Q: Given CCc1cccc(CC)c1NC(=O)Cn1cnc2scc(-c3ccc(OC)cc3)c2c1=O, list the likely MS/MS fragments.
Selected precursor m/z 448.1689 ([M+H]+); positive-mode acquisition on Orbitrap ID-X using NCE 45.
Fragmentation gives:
# > 30 %
271.054 [C14H11N2O2S+]
# 5–30 %
299.049 [C15H11N2O3S+] 289.064 259.053 [C13H11N2O2S+] 243.059 [C13H11N2OS+] 241.043 [C13H9N2OS+] 228.048 226.020 [C12H6N2OS+]
